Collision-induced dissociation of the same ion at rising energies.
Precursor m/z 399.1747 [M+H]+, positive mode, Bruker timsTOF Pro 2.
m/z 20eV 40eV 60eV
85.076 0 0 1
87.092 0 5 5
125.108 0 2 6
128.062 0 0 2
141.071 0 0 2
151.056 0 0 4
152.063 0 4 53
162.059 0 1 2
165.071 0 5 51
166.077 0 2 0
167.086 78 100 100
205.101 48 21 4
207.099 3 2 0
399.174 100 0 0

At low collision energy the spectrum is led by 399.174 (C22H27N2O3S+); at high energy, 167.086 (C13H11+) takes over.
{"fragments": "167.086 C13H11+; 165.071 C13H9+", "formula": "C22H26N2O3S", "smiles": "O=C(C(c1ccccc1)c1ccccc1)N1CCN(C2CCS(=O)(=O)C2)CC1", "name": "3-[4-(2,2-diphenylacetyl)piperazin-1-yl]-1lambda6-thiolane-1,1-dione"}
